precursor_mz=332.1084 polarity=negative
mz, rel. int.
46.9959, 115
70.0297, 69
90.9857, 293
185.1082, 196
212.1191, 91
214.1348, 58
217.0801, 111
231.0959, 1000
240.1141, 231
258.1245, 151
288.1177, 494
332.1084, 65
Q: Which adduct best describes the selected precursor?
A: [M-H]-
Q: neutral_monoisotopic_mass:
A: 333.1147
Q: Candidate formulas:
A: C13H20FN3O4S (-0.5 ppm), C16H19N3O3S (+2.9 ppm), C8H15F4N7O3 (-4.7 ppm), C13H23ClF3NOS (+4.7 ppm); 32 CHNOPSFCl formulas within 5 ppm
Q: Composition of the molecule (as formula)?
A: C16H19N3O3S
Q: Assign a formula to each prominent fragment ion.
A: 288.1177 C15H18N3OS-, 231.0959 C13H15N2S-, 217.0801 C12H13N2S-, 185.1082 C12H13N2-, 70.0297 C3H4NO-, 46.9959 CH3S-
Q: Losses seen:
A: CO2 (carbon dioxide) to 288.1177
Q: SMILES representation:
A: C(=O)(CSc1nc2c(cc1C#N)CC(CC)CC2)NCC(=O)O
Q: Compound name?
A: ({[(3-cyano-6-ethyl-5,6,7,8-tetrahydro-2-quinolinyl)sulfanyl]acetyl}amino)acetic acid
Q: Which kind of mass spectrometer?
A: Orbitrap ID-X, MSn scans merged into one pseudo-MS2
Q: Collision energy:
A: stepped or merged NCE 20/30/40/60
